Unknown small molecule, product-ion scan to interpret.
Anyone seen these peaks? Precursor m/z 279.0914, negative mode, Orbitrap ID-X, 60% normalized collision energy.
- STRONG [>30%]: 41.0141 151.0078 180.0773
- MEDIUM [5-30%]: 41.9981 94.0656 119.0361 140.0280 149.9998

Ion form [M-H]-; neutral M computed as 279.0914 + 1.0073 = 280.0987.
Mass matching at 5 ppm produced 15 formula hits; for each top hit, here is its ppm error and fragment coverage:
C11H18ClFN2O3 -1.1 ppm, 77%
C9H14F2N4O4 +1.3 ppm, 93%
C12H16N4O2S -2.6 ppm, 100%
Preferred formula C12H16N4O2S -- -2.6 ppm, RDBE 7, strongest fragment support.
Main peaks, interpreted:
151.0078 C5H3N4S-, loss of C7H12O2
149.9998 C5H2N4S-, loss of C7H13O2
140.0280 C5H6N3S-, loss of C7H9NO2
94.0656 C6H8N-, loss of C6H7N3O2S
41.9981 CNO-, loss of C11H15N3OS; cyanate
41.0141 CHN2-, loss of C11H14N2O2S
Pretty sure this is O=C(Nc1nc(C2CC2)ns1)N1CCC2(O)CC2C1 - formula checks out as C12H16N4O2S.
